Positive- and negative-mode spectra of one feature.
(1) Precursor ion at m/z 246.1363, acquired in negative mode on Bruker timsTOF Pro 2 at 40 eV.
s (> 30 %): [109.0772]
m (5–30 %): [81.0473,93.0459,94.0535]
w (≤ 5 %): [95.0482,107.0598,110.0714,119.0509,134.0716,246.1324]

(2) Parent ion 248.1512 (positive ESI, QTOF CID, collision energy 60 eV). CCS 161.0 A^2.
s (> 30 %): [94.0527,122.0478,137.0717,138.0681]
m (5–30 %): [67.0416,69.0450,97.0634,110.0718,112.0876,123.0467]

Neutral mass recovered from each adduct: 247.1436 from 246.1363 as [M-H]-; 247.1439 from 248.1512 as [M+H]+.
1. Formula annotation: C12H17N5O
2. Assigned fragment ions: from the [M+H]+ precursor, 138.0681 C6H8N3O+, 137.0717 C7H9N2O+, 112.0876 C5H10N3+, 94.0527 C5H6N2+, 69.0450 C3H5N2+
3. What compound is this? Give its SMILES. Cc1cc(NC(=O)c2cc(C(C)C)[nH]n2)n(C)n1
